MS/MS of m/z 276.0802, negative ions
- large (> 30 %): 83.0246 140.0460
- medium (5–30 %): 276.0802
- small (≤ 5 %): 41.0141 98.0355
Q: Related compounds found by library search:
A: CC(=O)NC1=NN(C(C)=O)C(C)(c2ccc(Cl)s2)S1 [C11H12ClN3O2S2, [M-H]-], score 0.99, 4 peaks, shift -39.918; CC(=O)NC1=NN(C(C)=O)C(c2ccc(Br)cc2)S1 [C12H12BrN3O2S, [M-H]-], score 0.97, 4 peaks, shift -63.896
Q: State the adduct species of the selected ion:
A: [M-H]-
Q: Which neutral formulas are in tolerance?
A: C10H19ClF3NS (-1.5 ppm), C13H15N3O2S (-3.7 ppm), C10H17Cl2N5 (+5.0 ppm); 15 CHNOPSFCl formulas within 5 ppm
Q: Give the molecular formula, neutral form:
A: C13H15N3O2S
Q: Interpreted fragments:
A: 140.0460 C5H6N3O2-; 98.0355 C3H4N3O-; 83.0246 C3H3N2O-; 41.0141 CHN2-
Q: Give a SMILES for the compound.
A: CC(=O)NC1=NN(C(C)=O)C(C)(c2ccccc2)S1
Q: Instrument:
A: Orbitrap ID-X
Q: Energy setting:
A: NCE 15/20/60 merged
